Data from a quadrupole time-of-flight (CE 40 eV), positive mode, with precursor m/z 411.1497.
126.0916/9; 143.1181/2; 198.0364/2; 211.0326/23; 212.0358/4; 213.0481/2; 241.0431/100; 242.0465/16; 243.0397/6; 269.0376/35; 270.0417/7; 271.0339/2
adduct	[M+H]+
candidate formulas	C12H24FN8O3PS (+2.6 ppm), C21H22N4O3S (+2.8 ppm), C14H23FN4O9 (-6.1 ppm), C11H24ClN10O3P (-8.5 ppm), C17H22F4N2O5 (-9.9 ppm); 181 CHNOPSFCl formulas within 10 ppm
formula	C21H22N4O3S
smiles	O=C(COc1ncnc2scc(-c3ccccc3)c12)NCCCN1CCCC1=O
